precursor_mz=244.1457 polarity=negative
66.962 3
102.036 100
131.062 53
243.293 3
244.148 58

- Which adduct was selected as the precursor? [M-H]-
- MolecularFormula: C14H19N3O
- What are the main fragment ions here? 131.062 C8H7N2-; 102.036 C7H4N-
- Calculate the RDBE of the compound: 7
- Notes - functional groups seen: amide; aniline nitrogen; nitrile; benzene ring
- SMILES: CCC(C)(C)NC(=O)CNc1ccc(C#N)cc1
- MS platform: Bruker timsTOF Pro 2
- Energy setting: 20 eV
- CCS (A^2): 168.9
